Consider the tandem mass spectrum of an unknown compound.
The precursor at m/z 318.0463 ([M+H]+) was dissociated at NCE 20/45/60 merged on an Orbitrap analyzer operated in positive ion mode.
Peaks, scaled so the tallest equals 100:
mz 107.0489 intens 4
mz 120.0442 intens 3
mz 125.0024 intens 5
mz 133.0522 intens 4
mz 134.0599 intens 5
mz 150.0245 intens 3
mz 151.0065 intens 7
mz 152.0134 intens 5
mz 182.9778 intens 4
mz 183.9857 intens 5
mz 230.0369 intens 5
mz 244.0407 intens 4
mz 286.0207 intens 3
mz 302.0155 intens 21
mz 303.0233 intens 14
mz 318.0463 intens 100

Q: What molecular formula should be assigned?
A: C15H12ClN3OS
Q: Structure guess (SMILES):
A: COc1ccccc1-c1n[nH]c(=S)n1-c1ccc(Cl)cc1
